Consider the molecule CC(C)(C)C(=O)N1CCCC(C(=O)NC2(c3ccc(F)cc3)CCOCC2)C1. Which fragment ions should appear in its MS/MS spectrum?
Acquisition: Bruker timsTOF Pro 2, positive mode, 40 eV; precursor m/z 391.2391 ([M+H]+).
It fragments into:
```
84.0812; 8 [C5H10N+]
100.0760; 3 [C5H10NO+]
103.0546; 2 [C8H7+]
109.0453; 75 [C7H6F+]
111.0921; 16 [C6H11N2+]
112.0761; 25 [C6H10NO+]
121.0453; 33 [C8H6F+]
123.0608; 39 [C8H8F+]
127.0870; 3 [C6H11N2O+]
129.1026; 36 [C6H13N2O+]
135.0613; 43 [C9H8F+]
146.0529; 8 [C10H7F+]
149.0767; 100 [C10H10F+]
151.0561; 16 [C9H8FO+]
151.0922; 5 [C10H12F+]
161.0766; 31 [C11H10F+]
168.1388; 26 [C10H18NO+]
179.0873; 55 [C11H12FO+]
196.1340; 73
213.1602; 21 [C11H21N2O2+]
```
